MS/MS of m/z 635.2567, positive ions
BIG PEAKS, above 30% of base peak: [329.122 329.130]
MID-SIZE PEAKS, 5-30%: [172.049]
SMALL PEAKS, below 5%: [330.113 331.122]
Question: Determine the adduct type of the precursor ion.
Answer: [2M+Na]+
Question: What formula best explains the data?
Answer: C14H18N4O4
Question: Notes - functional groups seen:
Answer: amide, methoxy, pyrazole
Question: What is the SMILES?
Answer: COC1CCOCC1NC(=O)c1cc(Cn2cccn2)on1
Question: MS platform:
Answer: Bruker timsTOF Pro 2
Question: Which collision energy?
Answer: 40 eV
Question: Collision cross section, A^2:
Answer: 239.5
